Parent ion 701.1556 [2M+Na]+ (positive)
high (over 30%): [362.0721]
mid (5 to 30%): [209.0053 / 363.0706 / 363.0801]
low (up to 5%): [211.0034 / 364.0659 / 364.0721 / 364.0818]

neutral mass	339.0824
formula	C13H17N5O2S2
precursor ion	C26H34N10NaO4S4+
instrument	Bruker timsTOF Pro 2
collision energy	stepped 20/40/60 eV
ccs	244.1
